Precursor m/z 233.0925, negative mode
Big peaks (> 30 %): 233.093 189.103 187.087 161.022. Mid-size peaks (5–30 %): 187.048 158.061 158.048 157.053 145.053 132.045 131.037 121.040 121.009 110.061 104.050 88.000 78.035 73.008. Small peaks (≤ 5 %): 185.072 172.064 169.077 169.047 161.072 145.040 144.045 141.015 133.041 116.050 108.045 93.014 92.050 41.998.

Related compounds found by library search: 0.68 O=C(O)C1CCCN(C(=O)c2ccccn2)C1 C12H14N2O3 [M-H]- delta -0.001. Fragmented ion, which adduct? [M-H]-. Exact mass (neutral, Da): 234.1004. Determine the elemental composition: C12H14N2O3. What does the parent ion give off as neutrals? CO2 (carbon dioxide) to 189.103; CH2O2 (formic acid (or H2O + CO)) to 187.087. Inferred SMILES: O=C(O)C1CCN(C(=O)c2cccnc2)CC1. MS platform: Orbitrap ID-X, MSn scans merged into one pseudo-MS2. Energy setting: NCE 20/30/40/60 merged.
